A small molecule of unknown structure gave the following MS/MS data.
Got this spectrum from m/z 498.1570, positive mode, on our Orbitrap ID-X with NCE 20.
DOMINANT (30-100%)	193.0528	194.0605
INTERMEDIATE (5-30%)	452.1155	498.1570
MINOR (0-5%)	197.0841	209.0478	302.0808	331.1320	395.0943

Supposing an [M+H]+ ion, M works out to 498.1570 - 1.0073 = 497.1497 Da.
181 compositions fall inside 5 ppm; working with C21H28ClN5O5S (-0.5 ppm; RDBE 10).
Fragment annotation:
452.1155 C19H23ClN5O4S+, loss of ethanol (C2H6O)
302.0808 C11H16N3O5S+, loss of C10H13ClN2
193.0528 C10H10ClN2+, loss of C11H19N3O5S
Which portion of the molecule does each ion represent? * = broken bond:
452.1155 *C(=O)CNC(=O)c1cn(CCC)nc1S(=O)(=O)N1CCN(c2ccccc2Cl)CC1
302.0808 *S(=O)(=O)c1nn(CCC)cc1C(=O)NCC(=O)OCC
193.0528 *N1CCN(c2ccccc2Cl)CC1
Confirmed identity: ETHYL 2-[(3-{[4-(2-CHLOROPHENYL)PIPERAZIN-1-YL]SULFONYL}-1-PROPYL-1H-PYRAZOL-4-YL)FORMAMIDO]ACETATE, C21H28ClN5O5S, CCCn1cc(C(=O)NCC(=O)OCC)c(S(=O)(=O)N2CCN(c3ccccc3Cl)CC2)n1
